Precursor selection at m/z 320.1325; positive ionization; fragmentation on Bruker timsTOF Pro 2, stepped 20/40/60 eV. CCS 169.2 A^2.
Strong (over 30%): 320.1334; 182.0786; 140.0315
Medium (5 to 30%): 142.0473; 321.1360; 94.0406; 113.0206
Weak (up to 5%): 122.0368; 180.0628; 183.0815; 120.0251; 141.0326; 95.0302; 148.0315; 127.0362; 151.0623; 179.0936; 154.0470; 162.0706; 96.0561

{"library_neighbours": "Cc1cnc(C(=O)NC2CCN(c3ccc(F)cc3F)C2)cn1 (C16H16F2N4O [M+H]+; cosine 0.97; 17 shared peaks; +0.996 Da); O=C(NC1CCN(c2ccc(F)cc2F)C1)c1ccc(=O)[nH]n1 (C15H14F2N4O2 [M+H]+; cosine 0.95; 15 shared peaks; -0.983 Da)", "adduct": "[M+H]+", "candidate_formulas": "C15H15F2N5O (+2.4 ppm), C15H18FN5S (-4.6 ppm), C9H17F4N5O3 (-4.8 ppm), C10H15F6N5 (+6.5 ppm); 40 CHNOPSFCl formulas within 10 ppm", "formula": "C15H15F2N5O", "rdbe": "10", "smiles": "Nc1nccnc1C(=O)NC1CCN(c2ccc(F)cc2F)C1"}
